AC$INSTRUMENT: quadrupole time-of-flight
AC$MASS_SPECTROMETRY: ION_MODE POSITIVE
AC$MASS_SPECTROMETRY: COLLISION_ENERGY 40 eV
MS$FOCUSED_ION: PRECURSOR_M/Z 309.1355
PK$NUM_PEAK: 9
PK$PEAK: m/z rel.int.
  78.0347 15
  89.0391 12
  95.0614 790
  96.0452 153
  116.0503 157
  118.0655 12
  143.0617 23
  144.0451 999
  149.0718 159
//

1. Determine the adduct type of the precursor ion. [M+H]+
2. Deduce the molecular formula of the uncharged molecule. C17H16N4O2
3. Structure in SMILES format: O=C(CCNC(=O)c1ccc2[nH]ccc2c1)Nc1ccncc1
